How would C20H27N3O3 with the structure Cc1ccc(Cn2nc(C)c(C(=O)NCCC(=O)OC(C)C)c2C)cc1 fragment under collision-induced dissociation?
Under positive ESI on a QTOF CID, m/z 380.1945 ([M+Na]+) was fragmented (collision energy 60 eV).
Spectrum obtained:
LARGE [> 30 %]: m/z 105.070 [C8H9+]
MEDIUM [5–30 %]: m/z 77.038 [C6H5+], 123.053, 165.065
SMALL [≤ 5 %]: m/z 95.049 [C6H7O+]
CCS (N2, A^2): 205.7
